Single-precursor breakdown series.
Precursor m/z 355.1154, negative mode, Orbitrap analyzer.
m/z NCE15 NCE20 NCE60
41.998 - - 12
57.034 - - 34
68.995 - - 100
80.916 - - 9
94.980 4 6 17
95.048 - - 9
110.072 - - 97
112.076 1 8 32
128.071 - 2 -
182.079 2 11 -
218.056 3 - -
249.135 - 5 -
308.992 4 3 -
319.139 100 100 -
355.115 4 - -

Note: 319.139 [C13H18F3N4O2-] is the top peak at low CE, replaced by 68.995 [CF3-] once the energy is high.
- So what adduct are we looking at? [M+Cl]-
- Which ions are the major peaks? 319.139 C13H18F3N4O2-, 112.076 C6H10NO-, 110.072 C5H8N3-, 68.995 CF3-, 57.034 C3H5O-, 41.998 CNO-
- What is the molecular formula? C13H19F3N4O2
- Structure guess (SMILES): O=C(Nc1cc(C)nn1C)N1CCCC(O)(C(F)(F)F)CC1
